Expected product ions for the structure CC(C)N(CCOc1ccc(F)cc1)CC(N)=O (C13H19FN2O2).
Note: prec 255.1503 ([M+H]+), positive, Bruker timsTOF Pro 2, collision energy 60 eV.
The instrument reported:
95.029=100%
109.045=79%
91.054=46%
75.023=29%
83.029=18%
111.061=16%
101.039=14%
74.015=9%
111.024=8%
119.050=6%
65.039=5%
139.057=5%
123.034=3%
72.045=3%
121.046=3%
